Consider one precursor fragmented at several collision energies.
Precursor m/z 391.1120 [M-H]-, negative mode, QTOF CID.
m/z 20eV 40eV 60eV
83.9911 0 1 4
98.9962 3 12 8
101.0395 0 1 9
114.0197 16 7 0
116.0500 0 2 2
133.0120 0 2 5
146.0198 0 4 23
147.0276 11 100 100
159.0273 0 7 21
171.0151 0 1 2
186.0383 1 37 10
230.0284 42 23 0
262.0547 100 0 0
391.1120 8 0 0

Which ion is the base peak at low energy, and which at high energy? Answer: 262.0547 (C13H12NO3S-) and 147.0276 (C9H7S-), respectively.
{"fragments": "262.0547 C13H12NO3S-; 230.0284 C12H8NO2S-; 186.0383 C11H8NS-; 159.0273 C10H7S-; 147.0276 C9H7S-; 146.0198 C9H6S-; 114.0197 C4H4NO3-", "formula": "C22H20N2O3S", "smiles": "COC(=O)C(Cc1c[nH]c2ccccc12)NC(=O)c1sc2ccccc2c1C", "name": "methyl (2R)-3-(1H-indol-3-yl)-2-[(3-methyl-1-benzothiophen-2-yl)formamido]propanoate"}
